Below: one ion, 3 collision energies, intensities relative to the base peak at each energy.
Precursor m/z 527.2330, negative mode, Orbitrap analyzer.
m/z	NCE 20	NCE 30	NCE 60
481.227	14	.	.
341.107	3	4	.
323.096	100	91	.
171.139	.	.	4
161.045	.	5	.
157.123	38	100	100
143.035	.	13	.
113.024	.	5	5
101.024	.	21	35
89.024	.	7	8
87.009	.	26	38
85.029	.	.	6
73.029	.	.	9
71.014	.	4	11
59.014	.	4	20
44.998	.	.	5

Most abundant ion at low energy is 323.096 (C12H19O10-); at high energy it is 157.123 (C9H17O2-).
The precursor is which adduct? [M+HCOO]-. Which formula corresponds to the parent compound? C21H38O12. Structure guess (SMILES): CC(C)CCCCCC(=O)OCC1OC(OC2OC(CO)C(O)C(O)C2O)C(O)C(O)C1O.
